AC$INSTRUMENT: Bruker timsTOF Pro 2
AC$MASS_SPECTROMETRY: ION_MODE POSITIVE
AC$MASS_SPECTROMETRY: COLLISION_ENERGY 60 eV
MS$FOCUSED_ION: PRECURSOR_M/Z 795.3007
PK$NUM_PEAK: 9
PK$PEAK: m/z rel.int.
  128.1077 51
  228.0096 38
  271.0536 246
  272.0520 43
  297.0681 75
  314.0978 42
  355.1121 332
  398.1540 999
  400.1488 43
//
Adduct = [2M+H]+
Formula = C21H23N3O3S
Fragments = 271.0536 C14H11N2O2S+; 128.1077 C7H14NO+
Rdbe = 12
Smiles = O=C(c1csc(-c2cc3ccccc3o2)n1)N1CCN(CC2CCCO2)CC1
